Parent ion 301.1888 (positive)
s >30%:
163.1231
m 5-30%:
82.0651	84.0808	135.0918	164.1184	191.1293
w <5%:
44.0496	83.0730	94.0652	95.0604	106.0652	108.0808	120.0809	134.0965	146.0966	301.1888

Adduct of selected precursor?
[M+H]+
Anyone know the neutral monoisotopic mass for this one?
300.1811
Which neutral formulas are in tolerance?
C14H20N8 (+1.4 ppm), C11H21FN8O (-2.4 ppm), C13H25ClN6 (-4.7 ppm); 6 CHNOPSFCl formulas within 5 ppm
Provide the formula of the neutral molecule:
C14H20N8
Translate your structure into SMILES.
c1c(C2CC2)nnn1C1CCN(Cc2nnnn2C2CC2)C1
MS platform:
Orbitrap ID-X
Energy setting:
20% (normalized)
